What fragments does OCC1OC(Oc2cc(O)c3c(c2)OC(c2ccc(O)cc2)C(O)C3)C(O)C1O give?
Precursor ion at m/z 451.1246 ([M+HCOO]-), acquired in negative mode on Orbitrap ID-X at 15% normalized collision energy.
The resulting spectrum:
137.0244/4|269.0650/3 (C12H13O7-)|273.0753/100 (C15H13O5-)|405.1165/33 (C20H21O9-)
